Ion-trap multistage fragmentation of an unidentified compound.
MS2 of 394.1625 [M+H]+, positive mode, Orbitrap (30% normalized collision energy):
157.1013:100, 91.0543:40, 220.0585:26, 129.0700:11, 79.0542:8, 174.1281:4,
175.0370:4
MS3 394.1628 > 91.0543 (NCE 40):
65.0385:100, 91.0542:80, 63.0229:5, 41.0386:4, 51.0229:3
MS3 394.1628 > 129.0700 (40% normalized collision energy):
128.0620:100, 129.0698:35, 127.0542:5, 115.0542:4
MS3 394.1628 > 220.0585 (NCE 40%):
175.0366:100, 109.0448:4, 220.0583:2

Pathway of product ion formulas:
C21H23F3NO3+ -(C14H16F3NO3)-> C7H7+
C21H23F3NO3+ -(C11H14F3NO3)-> C10H9+
C21H23F3NO3+ -(C12H14O)-> C9H9F3NO2+
{"formula": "C21H22F3NO3", "smiles": "O=C(Cc1ccc(OC(F)(F)F)cc1)NC1CCC(O)(c2ccccc2)CC1"}
